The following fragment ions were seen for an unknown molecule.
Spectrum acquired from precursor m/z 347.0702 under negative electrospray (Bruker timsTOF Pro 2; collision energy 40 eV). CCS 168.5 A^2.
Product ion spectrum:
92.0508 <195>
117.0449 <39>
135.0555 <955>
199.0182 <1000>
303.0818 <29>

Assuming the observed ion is [M-H]-, M is 347.0702 + 1.0073 = 348.0775 Da.
112 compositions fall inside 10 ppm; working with C16H16N2O5S (-1.5 ppm; RDBE 10).
Fragment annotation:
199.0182 C7H7N2O3S-, loss of C9H8O2
92.0508 C6H6N-, loss of C10H9NO5S
Substructures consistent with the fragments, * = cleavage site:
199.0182 *NS(=O)(=O)c1ccc(C(N)=O)cc1
Match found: C16H16N2O5S / NC(=O)c1ccc(S(=O)(=O)NCc2ccccc2CC(=O)O)cc1
Isomeric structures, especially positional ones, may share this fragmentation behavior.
